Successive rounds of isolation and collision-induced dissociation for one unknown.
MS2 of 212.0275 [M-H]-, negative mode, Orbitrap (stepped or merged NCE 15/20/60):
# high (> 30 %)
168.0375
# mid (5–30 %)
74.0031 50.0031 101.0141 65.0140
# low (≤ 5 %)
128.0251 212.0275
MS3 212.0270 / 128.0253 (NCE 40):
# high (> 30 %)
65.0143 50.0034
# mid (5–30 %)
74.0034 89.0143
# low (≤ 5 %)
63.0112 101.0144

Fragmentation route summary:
C8H4F2N3O2-, minus CH2F2O2 gives C7H2N3-
1. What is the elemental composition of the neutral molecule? C8H5F2N3O2
2. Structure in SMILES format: FC(F)c1ccn2nc(C(=O)O)cc2n1
3. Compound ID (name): 5-(DIFLUOROMETHYL)PYRAZOLO[1,5-A]PYRIMIDINE-2-CARBOXYLIC ACID
